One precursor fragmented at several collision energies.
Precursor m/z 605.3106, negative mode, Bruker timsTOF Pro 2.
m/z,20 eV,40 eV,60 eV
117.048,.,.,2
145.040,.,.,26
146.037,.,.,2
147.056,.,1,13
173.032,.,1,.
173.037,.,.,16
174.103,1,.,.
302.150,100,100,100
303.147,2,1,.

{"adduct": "[2M-H]-", "fragments": "302.150 C16H20N3O3-, 173.037 C9H5N2O2-, 147.056 C8H7N2O-, 145.040 C8H5N2O-", "formula": "C16H21N3O3", "smiles": "O=C(Cn1c(=O)[nH]c2ccccc21)NC1CCC(CO)CC1"}
